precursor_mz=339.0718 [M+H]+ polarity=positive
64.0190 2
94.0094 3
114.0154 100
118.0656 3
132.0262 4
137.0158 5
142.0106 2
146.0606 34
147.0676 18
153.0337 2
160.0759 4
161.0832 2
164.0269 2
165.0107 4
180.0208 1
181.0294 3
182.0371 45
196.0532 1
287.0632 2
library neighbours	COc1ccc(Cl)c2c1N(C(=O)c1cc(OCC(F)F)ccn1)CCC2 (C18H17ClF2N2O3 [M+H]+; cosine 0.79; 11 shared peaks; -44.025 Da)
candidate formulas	C16H13ClF2N2O2 (+3.4 ppm), C9H16F2O11 (-4.6 ppm), C10H15ClN4O7 (+4.7 ppm), C12H14N6O2S2 (+7.6 ppm); 108 CHNOPSFCl formulas within 10 ppm
formula	C16H13ClF2N2O2
fragments	182.0371 C9H9ClNO+; 165.0107 C9H6ClO+; 160.0759 C10H10NO+; 114.0154 C5H2F2N+
smiles	COc1ccc(Cl)c2c1N(C(=O)c1ncc(F)cc1F)CCC2
instrument	Bruker timsTOF Pro 2
collision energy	60 eV
ccs	165.7
